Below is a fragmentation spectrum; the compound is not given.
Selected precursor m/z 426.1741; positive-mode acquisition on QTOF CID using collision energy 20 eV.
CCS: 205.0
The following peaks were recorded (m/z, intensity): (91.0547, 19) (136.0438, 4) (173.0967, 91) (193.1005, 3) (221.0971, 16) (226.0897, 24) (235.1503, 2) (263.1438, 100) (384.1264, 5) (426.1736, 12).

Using [M+H]+, the arithmetic 426.1741 - 1.0073 gives 425.1668 Da for M.
Mass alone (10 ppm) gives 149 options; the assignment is C24H27NO4S, error +1.8 ppm, RDBE 12.
Subformula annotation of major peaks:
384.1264 C21H22NO4S+, loss of propene (C3H6)
226.0897 C11H16NO2S+, loss of C13H12O2
173.0967 C12H13O+, loss of C12H15NO3S
136.0438 C4H10NO2S+, loss of C20H18O2
91.0547 C7H7+, loss of C17H21NO4S; benzyl/tropylium
Interpreted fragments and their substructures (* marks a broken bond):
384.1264 *c1ccc2occ(CC(=O)N(Cc3ccccc3)C3CCS(=O)(=O)C3)c2c1
226.0897 *N(Cc1ccccc1)C1CCS(=O)(=O)C1
173.0967 *Cc1coc2ccc(C(C)C)cc12
136.0438 *N(*)C1CCS(=O)(=O)C1
Taken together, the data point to CC(C)c1ccc2occ(CC(=O)N(Cc3ccccc3)C3CCS(=O)(=O)C3)c2c1 (C24H27NO4S).
